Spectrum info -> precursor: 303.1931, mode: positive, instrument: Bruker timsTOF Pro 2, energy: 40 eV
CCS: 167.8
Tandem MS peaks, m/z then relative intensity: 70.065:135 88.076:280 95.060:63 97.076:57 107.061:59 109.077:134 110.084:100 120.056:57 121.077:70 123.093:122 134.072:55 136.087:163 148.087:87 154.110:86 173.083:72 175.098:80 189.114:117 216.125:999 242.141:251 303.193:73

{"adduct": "[M+H]+", "neutral_mass": "302.1855", "precursor_ion": "C15H23N6O+", "fragments": "242.141 C13H16N5+; 216.125 C11H14N5+; 189.114 C10H13N4+; 136.087 C7H10N3+; 110.084 C6H10N2+; 109.077 C6H9N2+; 88.076 C4H10NO+; 70.065 C4H8N+", "formula": "C15H22N6O", "rdbe": "8", "groups": "alcohol, tertiary amine, aniline nitrogen, piperazine, pyrazole", "smiles": "Cc1cc(C)n(-c2cncc(N3CCN(CCO)CC3)n2)n1", "name": "2-{4-[6-(3,5-dimethyl-1H-pyrazol-1-yl)pyrazin-2-yl]piperazin-1-yl}ethan-1-ol"}
